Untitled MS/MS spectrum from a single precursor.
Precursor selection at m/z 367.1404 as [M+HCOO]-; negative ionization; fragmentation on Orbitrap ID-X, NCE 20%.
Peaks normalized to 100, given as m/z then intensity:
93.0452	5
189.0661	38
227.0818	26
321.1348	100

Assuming [M+HCOO]-, what neutral mass results? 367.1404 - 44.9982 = 322.1422 Da.
formula_candidates=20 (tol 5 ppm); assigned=C18H18N4O2; error=-2.4 ppm; rdbe=12
Formulas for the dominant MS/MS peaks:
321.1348 C18H17N4O2-, loss of formic acid from the adduct (CH2O2)
227.0818 C13H11N2O2-, loss of C6H8N2O2
189.0661 C10H9N2O2-, loss of C9H10N2O2
93.0452 C5H5N2-, loss of C14H14N2O4
These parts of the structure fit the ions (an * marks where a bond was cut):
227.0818 *CC(C*)NC(=O)c1cc2ccc(OC)cc2[nH]1
189.0661 *NC(=O)c1cc2ccc(OC)cc2[nH]1
93.0452 *N(*)c1ccccn1
The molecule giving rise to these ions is COc1ccc2cc(C(=O)NC3CN(c4ccccn4)C3)[nH]c2c1 (C18H18N4O2).
